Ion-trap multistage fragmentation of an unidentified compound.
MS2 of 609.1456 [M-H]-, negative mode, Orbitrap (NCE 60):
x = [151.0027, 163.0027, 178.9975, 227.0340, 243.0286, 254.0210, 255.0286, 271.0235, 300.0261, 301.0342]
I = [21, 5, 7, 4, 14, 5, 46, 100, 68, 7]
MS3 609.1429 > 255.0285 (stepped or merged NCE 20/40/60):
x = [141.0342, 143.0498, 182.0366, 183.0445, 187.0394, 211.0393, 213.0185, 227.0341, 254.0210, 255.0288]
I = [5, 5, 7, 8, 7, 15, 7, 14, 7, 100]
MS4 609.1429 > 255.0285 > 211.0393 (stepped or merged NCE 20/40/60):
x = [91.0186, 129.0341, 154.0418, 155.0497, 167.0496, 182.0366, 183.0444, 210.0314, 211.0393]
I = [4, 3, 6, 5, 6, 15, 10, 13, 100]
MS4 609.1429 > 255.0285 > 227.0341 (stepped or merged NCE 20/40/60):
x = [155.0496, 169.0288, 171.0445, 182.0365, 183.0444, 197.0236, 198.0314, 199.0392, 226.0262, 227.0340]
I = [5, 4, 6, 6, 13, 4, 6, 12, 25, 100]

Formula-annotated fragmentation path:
C27H29O16- -(C13H22O11)-> C14H7O5- -(CO2)-> C13H7O3-
C27H29O16- -(C13H22O11)-> C14H7O5- -(CO)-> C13H7O4-
formula	C27H30O16
class	Flavonoids / Flavonoid glycosides
name	RUTIN
smiles	CC1OC(OCC2OC(Oc3c(-c4ccc(O)c(O)c4)oc4cc(O)cc(O)c4c3=O)C(O)C(O)C2O)C(O)C(O)C1O
